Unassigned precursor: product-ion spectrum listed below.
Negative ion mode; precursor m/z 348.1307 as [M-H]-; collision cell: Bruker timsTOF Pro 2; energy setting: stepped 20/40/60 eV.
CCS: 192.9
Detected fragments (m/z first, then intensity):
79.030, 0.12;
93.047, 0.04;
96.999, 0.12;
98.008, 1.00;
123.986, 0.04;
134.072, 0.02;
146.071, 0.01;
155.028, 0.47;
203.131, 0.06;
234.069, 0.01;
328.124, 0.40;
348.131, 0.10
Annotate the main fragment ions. 328.124 C16H18N5OS-, 155.028 C6H7N2OS-, 98.008 C4H4NS-. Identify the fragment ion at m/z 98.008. C4H4NS-. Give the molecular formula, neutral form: C16H20FN5OS. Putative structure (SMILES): CN(CC1CC(F)CN1Cc1cncnc1)C(=O)Nc1ccsc1.
